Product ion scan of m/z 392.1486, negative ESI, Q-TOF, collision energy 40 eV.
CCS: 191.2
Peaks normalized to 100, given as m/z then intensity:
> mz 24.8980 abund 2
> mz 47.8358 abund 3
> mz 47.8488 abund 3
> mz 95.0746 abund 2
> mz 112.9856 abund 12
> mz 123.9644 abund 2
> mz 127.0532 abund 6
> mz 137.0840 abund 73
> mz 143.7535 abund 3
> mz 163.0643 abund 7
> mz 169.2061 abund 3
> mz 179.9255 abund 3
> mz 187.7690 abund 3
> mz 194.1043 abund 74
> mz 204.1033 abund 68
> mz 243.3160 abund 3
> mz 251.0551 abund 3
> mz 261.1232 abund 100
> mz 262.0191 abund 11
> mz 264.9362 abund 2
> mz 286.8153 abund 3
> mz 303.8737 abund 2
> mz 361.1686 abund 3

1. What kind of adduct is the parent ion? [M+Cl]-
2. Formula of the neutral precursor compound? C18H23N5O3
3. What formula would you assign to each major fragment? 261.1232 C14H17N2O3-, 204.1033 C12H14NO2-, 194.1043 C8H12N5O-, 137.0840 C6H9N4-, 127.0532 C5H7N2O2-
4. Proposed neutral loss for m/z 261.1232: C4H6ClN3
5. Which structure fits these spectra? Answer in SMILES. CNC(=O)C1Cn2c(C)nnc2CN1C(=O)CCc1cccc(OC)c1
